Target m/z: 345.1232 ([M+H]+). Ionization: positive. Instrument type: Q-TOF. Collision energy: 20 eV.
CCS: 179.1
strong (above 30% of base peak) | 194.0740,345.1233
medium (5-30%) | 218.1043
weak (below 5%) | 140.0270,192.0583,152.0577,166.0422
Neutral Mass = 344.1152
Formula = C16H17ClN6O
Fragments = 218.1043 C10H12N5O+; 194.0740 C11H13ClN+; 140.0270 C7H7ClN+
Smiles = O=c1nc(NC2CCN(c3ccc(Cl)cc3)CC2)[nH]c2[nH]ncc12
